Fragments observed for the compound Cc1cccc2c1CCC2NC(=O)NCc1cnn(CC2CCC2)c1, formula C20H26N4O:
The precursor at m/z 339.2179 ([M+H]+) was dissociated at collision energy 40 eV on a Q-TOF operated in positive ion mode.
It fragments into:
mz:69.0458 ab:92 (C3H5N2+)
mz:81.0457 ab:136 (C4H5N2+)
mz:91.0548 ab:73 (C7H7+)
mz:116.0626 ab:36 (C9H8+)
mz:124.0513 ab:88 (C5H6N3O+)
mz:129.0711 ab:25 (C10H9+)
mz:131.0864 ab:1000 (C10H11+)
mz:137.1083 ab:21 (C8H13N2+)
Collision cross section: 192.9
